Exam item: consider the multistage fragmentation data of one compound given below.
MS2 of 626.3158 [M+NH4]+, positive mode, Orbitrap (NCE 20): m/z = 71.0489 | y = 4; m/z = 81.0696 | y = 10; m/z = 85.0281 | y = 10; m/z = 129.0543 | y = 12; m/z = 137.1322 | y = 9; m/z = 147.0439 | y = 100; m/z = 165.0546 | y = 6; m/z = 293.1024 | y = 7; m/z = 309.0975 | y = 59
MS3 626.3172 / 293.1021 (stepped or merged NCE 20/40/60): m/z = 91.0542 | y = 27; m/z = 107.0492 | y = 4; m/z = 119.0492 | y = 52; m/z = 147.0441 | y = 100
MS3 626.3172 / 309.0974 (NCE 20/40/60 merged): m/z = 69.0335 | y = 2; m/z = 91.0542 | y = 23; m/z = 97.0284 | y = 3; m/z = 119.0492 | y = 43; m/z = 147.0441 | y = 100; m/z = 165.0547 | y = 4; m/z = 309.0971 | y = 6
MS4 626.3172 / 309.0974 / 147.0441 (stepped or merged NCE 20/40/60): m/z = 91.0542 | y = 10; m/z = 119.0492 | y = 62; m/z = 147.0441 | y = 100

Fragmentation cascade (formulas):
C31H48NO12+, minus C16H31NO6 gives C15H17O6+
C31H48NO12+, minus C16H31NO5 gives C15H17O7+, minus C6H10O5 gives C9H7O2+
- Molecular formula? C31H44O12
- How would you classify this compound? Terpene glycosides
- Elucidated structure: CC(C)=CCCC(C)=CCOC1OC(CO)C(OC(=O)C=Cc2ccc(O)cc2)C(OC2OC(C)C(O)C(O)C2O)C1O
- What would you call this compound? ligurobustoside C
